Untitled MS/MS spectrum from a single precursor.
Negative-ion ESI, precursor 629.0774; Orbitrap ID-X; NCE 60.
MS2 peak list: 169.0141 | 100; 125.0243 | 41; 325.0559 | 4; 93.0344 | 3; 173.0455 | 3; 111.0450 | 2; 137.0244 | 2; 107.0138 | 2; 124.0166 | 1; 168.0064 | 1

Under [M-H]-, neutral M equals 629.0774 + 1.0073 = 630.0847 Da.
Considering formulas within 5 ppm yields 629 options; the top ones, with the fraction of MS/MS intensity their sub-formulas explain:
C22H23N4O16P 0.0 ppm, 100%
C34H24Cl2O8 -0.2 ppm, 100%
C28H22O17 -1.6 ppm, 100%
Tie-break: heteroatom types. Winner C28H22O17 (-1.6 ppm, RDBE 18); runner-up C34H24Cl2O8 needs more element kinds.
The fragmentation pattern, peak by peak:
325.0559 C14H13O9-, loss of C14H8O8
173.0455 C7H9O5-, loss of C21H12O12
169.0141 C7H5O5-, loss of C21H16O12; gallate
125.0243 C6H5O3-, loss of C22H16O14
93.0344 C6H5O-, loss of C22H16O16
Each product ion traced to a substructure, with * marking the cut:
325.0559 *Oc1cc(C(=O)OC2CC(C(=O)O)=CC(O)C2O)cc(O)c1O
173.0455 *OC1CC(C(=O)O)=CC(O)C1O
169.0141 *OC(=O)c1cc(O)c(O)c(O)c1
125.0243 *c1cc(O)c(O)c(O)c1
ID: O=C(O)C1=CC(O)C(O)C(OC(=O)c2cc(O)c(O)c(OC(=O)c3cc(O)c(O)c(OC(=O)c4cc(O)c(O)c(O)c4)c3)c2)C1  FORMULA: C28H22O17
State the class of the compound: Depsides and depsidones
